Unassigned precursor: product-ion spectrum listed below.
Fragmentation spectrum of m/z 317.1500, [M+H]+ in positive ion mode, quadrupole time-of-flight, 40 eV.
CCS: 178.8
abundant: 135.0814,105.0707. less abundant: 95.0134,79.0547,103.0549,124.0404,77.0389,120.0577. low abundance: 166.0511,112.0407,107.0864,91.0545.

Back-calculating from [M+H]+, 317.1500 - 1.0073 yields a neutral mass of 316.1427 Da.
With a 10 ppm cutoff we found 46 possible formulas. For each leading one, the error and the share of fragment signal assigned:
C10H20N8O2S -0.9 ppm, 100%
C17H20N2O4 +1.3 ppm, 100%
C14H21FN2O5 -2.3 ppm, 100%
C12H21ClN6O2 +4.0 ppm, 100%
Result: C17H20N2O4 (+1.3 ppm, RDBE 9). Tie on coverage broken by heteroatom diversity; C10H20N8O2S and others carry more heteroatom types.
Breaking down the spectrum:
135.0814 C9H11O+, loss of C8H10N2O3
105.0707 C8H9+, loss of C9H12N2O4
103.0549 C8H7+, loss of C9H14N2O4
95.0134 C5H3O2+, loss of C12H18N2O2
79.0547 C6H7+, loss of C11H14N2O4
Which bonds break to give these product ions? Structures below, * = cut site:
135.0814 *C(C)c1ccccc1OC
105.0707 *c1ccccc1C(*)C
103.0549 *c1ccccc1C(*)C
95.0134 *C(=O)c1ccco1
Compound: 3-[(furan-2-yl)formamido]-N-[1-(2-methoxyphenyl)ethyl]propanamide. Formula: C17H20N2O4. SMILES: COc1ccccc1C(C)NC(=O)CCNC(=O)c1ccco1.
